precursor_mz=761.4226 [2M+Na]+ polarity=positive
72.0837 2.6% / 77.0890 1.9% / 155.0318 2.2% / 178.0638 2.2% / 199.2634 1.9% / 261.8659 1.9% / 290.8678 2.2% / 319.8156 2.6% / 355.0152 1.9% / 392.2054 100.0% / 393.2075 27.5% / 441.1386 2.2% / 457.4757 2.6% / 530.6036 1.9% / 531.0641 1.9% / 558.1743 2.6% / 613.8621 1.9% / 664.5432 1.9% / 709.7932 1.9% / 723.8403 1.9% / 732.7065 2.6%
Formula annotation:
C20H27N5O2
2D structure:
CC(C)(C)n1cc(C(=O)Nc2ccc(C(=O)N3CCCCCC3)cc2)nn1
What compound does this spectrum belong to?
N-[4-(azepane-1-carbonyl)phenyl]-1-tert-butyl-1H-1,2,3-triazole-4-carboxamide
MS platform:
Bruker timsTOF Pro 2
Which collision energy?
40 eV
Collision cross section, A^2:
247.3
